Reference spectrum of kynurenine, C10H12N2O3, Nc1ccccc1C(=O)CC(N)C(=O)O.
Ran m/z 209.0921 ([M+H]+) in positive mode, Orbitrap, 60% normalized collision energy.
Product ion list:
peak_mz | 43.0177 | 46.0285 | 65.0382 | 71.0123 | 74.0233 | 91.0538 | 92.0491 | 94.0647 | 95.0488 | 99.0073 | 104.0491 | 105.0444 | 117.0570 | 118.0647 | 120.0440 | 128.0492 | 132.0440 | 136.0752 | 146.0597 | 174.0545
I | 14 | 4 | 6 | 5 | 35 | 62 | 33 | 87 | 16 | 10 | 18 | 7 | 11 | 99 | 73 | 8 | 45 | 4 | 100 | 3
label | C2H3O+ | CH4NO+ | - | C3H3O2+ | C2H4NO2+ | C7H7+ | C6H6N+ | C6H8N+ | - | C4H3O3+ | C7H6N+ | - | C8H7N+ | C8H8N+ | C7H6NO+ | C9H6N+ | C8H6NO+ | C8H10NO+ | C9H8NO+ | C10H8NO2+
